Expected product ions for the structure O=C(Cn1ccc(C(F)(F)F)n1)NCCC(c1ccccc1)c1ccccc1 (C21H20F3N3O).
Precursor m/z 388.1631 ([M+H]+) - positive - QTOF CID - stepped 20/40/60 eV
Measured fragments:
{117.070, 100}
{388.164, 34}
{91.054, 27}
{115.055, 21}
{149.032, 18}
{167.086, 14}
{206.054, 10}
{165.070, 5}
CCS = 191.4
